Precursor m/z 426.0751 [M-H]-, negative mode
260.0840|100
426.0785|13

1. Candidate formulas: C21H18FN3O2S2 (-0.2 ppm), C14H15F2N9OS2 (+3.4 ppm), C10H20F3N5O6S2 (+3.9 ppm), C20H23ClFNO2S2 (-4.4 ppm); 128 CHNOPSFCl formulas within 5 ppm
2. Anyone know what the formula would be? C21H18FN3O2S2
3. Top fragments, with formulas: 260.0840 C13H11FN3O2-
4. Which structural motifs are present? amide, alcohol, benzene ring, thiophene, pyrazole, aryl fluoride
5. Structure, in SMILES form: Cn1nc(-c2ccc(F)cc2)cc1C(=O)NCC(O)c1ccc(-c2cccs2)s1
6. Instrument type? Orbitrap ID-X
7. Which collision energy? 15% (normalized)
